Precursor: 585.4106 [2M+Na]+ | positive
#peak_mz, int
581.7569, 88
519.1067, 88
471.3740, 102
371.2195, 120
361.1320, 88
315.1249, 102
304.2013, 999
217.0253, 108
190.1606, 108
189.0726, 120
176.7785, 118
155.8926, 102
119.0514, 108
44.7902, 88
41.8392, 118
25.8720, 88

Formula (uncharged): C15H27N3O2. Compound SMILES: CC1C(=O)N(CCN(C)C)CN1C(=O)C1(C)CCCC1. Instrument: Bruker timsTOF Pro 2. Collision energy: 60 eV. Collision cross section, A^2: 243.9.
